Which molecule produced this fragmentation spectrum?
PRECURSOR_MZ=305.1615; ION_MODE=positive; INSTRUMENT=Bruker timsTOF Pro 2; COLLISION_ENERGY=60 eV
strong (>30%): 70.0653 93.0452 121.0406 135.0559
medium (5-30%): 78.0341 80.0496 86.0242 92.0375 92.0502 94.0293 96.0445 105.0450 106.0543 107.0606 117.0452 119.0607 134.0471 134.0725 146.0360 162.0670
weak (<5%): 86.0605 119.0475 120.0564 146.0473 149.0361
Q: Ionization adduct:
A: [M+H]+
Q: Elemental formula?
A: C15H20N4O3
Q: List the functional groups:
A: urea; pyrrolidine; furan; pyrazole
Q: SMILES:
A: CCOC1CCN(C(=O)Nc2cn(C)nc2-c2ccco2)C1
